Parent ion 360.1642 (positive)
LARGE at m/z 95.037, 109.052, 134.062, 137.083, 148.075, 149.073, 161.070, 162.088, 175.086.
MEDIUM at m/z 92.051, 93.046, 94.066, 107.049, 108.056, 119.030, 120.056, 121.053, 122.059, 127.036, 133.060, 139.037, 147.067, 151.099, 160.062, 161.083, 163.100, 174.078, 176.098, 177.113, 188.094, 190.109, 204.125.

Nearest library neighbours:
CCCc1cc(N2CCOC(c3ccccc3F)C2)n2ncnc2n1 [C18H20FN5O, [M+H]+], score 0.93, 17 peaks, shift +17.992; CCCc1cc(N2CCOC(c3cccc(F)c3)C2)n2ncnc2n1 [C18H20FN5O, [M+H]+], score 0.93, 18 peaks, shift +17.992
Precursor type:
[M+H]+
Neutral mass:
359.1558
Which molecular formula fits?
C18H19F2N5O
Ion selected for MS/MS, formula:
C18H20F2N5O+
If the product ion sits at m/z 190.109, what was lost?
C9H8F2O
DBE:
11
Any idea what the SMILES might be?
CCCc1cc(N2CCOC(c3ccc(F)cc3F)C2)n2ncnc2n1
Instrument:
Bruker timsTOF Pro 2
Energy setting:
60 eV
CCS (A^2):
185.3
